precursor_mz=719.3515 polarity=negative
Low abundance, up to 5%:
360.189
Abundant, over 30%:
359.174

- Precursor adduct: [2M-H]-
- What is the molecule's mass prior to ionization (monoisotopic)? 360.1798
- Formula: C18H24N4O4
- Instrument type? Bruker timsTOF Pro 2
- Collision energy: 20 eV
- CCS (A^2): 267.8
